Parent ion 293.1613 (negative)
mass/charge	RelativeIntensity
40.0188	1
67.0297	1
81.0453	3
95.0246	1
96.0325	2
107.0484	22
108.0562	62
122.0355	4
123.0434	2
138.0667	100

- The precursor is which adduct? [M-H]-
- Formulas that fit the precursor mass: C14H30O2S2 (-0.5 ppm), C14H22N4O3 (-2.1 ppm), C14H25ClF2N2 (+3.9 ppm); 7 CHNOPSFCl formulas within 5 ppm
- Formula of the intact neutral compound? C14H22N4O3
- 2D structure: COCc1cc(NC(=O)NC2CCOC(C)(C)C2)ncn1
- Instrument: Orbitrap ID-X
- Collision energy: 60% (normalized)
